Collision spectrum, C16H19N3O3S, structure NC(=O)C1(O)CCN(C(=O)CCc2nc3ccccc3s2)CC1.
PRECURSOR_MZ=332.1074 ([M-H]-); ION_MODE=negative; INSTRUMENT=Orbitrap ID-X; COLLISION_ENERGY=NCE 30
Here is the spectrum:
Mass | Height
41.9982 | 0.04
124.0223 | 0.09
134.0069 | 0.04
143.0824 | 0.69
170.0012 | 0.03
205.0441 | 1.00
217.0433 | 0.02
256.0205 | 0.12
332.1090 | 0.08
